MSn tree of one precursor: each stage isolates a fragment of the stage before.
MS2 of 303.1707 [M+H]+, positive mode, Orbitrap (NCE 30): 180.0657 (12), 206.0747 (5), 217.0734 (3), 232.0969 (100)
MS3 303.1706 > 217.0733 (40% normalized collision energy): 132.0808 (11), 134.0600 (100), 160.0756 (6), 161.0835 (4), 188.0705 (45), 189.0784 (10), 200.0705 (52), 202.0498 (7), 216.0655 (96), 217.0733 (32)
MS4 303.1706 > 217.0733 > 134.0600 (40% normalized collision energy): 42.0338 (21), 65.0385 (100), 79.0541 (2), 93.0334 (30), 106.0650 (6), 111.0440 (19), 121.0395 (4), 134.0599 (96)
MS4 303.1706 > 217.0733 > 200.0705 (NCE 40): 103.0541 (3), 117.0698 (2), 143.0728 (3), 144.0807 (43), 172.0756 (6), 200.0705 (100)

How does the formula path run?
C17H23N2O3+ -(C5H12N)-> C12H11NO3+ -(HO)-> C12H10NO2+
- Formula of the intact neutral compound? C17H22N2O3
- Structure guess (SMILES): COc1ccc(OC)c2c(=O)c(CN3CCCC3)c(C)[nH]c12
